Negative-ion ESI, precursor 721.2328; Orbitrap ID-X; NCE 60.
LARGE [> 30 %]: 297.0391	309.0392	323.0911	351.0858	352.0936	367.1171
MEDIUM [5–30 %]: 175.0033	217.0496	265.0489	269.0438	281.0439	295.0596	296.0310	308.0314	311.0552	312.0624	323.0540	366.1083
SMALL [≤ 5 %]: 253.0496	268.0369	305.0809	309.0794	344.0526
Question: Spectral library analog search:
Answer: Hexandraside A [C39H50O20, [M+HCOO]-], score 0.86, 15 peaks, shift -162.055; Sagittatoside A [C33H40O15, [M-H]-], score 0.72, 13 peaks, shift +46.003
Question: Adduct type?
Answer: [M+HCOO]-
Question: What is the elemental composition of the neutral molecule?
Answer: C33H40O15
Question: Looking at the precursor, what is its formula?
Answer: C34H41O17-
Question: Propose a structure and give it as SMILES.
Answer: COc1ccc(-c2oc3c(CC=C(C)C)c(OC4OC(CO)C(O)C(O)C4O)cc(O)c3c(=O)c2OC2OC(C)C(O)C(O)C2O)cc1
Question: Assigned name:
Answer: Icariin
Question: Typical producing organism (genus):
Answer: Epimedium
